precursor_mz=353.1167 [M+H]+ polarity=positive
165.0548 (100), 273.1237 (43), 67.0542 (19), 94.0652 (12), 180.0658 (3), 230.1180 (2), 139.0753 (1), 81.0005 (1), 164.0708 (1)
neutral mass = 352.1093
formula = C16H20N2O5S
fragments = 273.1237 C15H17N2O3+, 67.0542 C5H7+
smiles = COc1ccc(-c2nc(C3(S(C)(=O)=O)CCCC3)no2)cc1OC
instrument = Orbitrap ID-X
collision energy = 30% (normalized)
